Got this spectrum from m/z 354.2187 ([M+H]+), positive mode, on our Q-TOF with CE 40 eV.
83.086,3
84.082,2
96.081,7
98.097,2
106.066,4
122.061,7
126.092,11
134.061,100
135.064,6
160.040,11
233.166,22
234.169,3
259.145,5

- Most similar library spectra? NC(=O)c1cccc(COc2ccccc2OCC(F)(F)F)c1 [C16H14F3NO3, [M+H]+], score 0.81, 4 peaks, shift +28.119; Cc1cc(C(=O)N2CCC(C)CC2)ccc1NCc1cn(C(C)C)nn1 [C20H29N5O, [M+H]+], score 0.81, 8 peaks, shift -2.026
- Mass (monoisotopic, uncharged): 353.2103
- Determine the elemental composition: C21H27N3O2
- Molecular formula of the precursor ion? C21H28N3O2+
- What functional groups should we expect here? amide, benzene ring, piperidine
- Inferred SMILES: Cc1cc(C)c(C(=O)Nc2ccc(C(=O)N3CCCC(C)C3)cc2C)[nH]1
